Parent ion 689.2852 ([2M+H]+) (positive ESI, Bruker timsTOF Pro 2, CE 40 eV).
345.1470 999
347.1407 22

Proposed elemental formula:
C19H16N6O
Total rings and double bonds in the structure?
15
